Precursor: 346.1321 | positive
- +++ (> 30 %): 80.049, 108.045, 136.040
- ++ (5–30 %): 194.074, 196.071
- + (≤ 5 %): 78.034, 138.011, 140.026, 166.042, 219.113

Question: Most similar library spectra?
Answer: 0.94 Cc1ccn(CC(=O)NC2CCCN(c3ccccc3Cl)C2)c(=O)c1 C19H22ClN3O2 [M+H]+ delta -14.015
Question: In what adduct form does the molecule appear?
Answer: [M+H]+
Question: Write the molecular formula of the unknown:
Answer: C18H20ClN3O2
Question: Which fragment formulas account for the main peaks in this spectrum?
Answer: 136.040 C7H6NO2+, 108.045 C6H6NO+, 80.049 C5H6N+
Question: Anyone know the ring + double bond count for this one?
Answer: 10
Question: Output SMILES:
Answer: O=C(Cn1ccccc1=O)NC1CCCN(c2ccccc2Cl)C1
Question: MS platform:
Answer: Bruker timsTOF Pro 2
Question: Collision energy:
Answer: 40 eV
Question: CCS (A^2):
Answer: 176.7
